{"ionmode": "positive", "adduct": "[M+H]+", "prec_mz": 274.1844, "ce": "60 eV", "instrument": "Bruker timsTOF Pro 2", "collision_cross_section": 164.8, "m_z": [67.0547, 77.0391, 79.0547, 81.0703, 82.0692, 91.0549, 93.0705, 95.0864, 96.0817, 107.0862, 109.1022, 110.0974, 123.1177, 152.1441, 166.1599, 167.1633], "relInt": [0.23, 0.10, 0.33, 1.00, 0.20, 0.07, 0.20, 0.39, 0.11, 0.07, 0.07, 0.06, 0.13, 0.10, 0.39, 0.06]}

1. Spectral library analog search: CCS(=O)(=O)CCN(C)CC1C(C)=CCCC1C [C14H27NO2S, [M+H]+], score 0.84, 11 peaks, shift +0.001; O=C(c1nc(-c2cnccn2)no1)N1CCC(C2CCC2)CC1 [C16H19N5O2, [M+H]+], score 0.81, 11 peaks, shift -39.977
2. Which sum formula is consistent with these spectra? C14H27NO2S
3. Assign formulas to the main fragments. 166.1599 C11H20N+, 123.1177 C9H15+, 96.0817 C6H10N+, 95.0864 C7H11+, 93.0705 C7H9+, 81.0703 C6H9+, 79.0547 C6H7+, 67.0547 C5H7+
4. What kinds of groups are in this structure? sulfone, tertiary amine, pyrrolidine
5. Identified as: 2-[2-(ethanesulfonyl)ethyl]-8-methyl-2-azaspiro[4.5]decane
6. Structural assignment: CCS(=O)(=O)CCN1CCC2(CCC(C)CC2)C1
